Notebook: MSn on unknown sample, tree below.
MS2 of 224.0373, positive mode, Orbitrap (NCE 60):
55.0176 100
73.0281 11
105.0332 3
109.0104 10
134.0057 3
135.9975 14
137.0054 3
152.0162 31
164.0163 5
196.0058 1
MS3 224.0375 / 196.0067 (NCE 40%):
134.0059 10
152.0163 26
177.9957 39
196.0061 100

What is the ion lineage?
C10H10NO3S+, minus C2H4 gives C8H6NO3S+
Q: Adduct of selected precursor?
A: [M+H]+
Q: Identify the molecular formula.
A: C10H9NO3S
Q: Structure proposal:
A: O=C(O)CCn1sc2ccccc2c1=O
